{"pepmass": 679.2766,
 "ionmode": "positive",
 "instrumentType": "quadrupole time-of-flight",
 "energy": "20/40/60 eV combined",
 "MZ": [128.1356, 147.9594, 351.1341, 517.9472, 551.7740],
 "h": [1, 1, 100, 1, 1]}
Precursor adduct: [2M+Na]+. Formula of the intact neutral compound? C16H17FN6O.
